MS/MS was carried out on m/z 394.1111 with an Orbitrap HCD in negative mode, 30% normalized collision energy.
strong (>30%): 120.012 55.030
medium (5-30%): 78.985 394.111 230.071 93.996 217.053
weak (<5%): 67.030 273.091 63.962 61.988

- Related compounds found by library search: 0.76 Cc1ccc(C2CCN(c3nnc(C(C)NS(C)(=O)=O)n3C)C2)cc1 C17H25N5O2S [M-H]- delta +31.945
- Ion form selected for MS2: [M-H]-
- Chemical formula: C17H22ClN5O2S
- Major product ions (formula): 273.091 C14H14ClN4-, 230.071 C7H12N5O2S-, 120.012 C3H6NO2S-, 93.996 CH4NO2S-, 78.985 CH3O2S-, 67.030 C3H3N2-
- What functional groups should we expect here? sulfonamide, benzene ring, aryl chloride
- Deduced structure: CC(NS(C)(=O)=O)c1nnc(N2CC=C(c3cccc(Cl)c3)CC2)n1C
